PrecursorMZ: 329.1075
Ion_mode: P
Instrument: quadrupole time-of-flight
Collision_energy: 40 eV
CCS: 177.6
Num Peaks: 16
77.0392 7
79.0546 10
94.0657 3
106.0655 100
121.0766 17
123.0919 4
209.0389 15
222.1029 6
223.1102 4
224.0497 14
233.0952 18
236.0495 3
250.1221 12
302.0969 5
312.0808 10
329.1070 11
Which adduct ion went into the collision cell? [M+H]+. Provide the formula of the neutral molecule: C16H16N4O2S. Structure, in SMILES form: Cc1cccnc1CNc1ncnc2ccc(S(C)(=O)=O)cc12.
